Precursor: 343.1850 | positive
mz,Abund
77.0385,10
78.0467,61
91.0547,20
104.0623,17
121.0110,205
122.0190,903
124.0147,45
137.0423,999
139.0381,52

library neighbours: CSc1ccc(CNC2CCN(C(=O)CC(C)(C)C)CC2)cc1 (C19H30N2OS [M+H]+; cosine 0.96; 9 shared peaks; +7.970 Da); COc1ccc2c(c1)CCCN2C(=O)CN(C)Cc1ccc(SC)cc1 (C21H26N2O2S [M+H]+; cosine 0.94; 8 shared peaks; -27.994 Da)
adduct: [M+H]+
formula: C20H26N2OS
smiles: c1(CNC(=O)C(C)N(C)Cc2ccc(SC)cc2)ccc(C)cc1
instrument: Bruker timsTOF Pro 2
collision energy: 60 eV
ccs: 191.8
